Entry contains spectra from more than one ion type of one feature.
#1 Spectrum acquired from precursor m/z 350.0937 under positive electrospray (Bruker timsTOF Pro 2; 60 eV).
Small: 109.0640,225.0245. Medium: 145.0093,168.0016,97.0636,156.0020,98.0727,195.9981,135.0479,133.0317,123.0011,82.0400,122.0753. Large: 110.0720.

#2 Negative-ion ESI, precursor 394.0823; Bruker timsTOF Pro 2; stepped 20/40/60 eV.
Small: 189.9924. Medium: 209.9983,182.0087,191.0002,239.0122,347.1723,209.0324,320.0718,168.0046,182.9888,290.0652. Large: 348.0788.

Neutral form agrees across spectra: 349.0864 from 350.0937 as [M+H]+; 349.0841 from 394.0823 as [M+HCOO]-.
Q: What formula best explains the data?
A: C14H13ClFN7O
Q: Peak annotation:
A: from the [M+HCOO]- precursor, 348.0788 C14H12ClFN7O-; 191.0002 C9H4ClN2O-
Q: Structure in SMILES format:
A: Cn1ncnc1CCNC(=O)c1cn(-c2cccc(Cl)c2F)nn1
